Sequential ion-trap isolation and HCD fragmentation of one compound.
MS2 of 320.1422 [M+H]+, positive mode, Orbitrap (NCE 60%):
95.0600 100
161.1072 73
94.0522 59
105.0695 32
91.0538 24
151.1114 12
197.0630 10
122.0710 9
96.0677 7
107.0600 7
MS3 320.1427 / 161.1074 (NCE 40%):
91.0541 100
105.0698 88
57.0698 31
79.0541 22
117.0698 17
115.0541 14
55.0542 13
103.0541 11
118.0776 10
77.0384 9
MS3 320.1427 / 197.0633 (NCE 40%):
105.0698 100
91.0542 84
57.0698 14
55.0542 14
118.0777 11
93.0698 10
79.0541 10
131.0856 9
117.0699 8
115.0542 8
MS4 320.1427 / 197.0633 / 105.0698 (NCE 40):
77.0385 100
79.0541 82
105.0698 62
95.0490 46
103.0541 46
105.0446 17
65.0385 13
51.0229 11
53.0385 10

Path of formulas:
C16H22N3O2S+, minus C6H9N3 gives C10H13O2S+
Question: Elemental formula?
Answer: C16H21N3O2S
Question: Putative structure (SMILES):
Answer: CC(C)(C)c1ccc(S(=O)(=O)N2CCc3nc[nH]c3C2)cc1
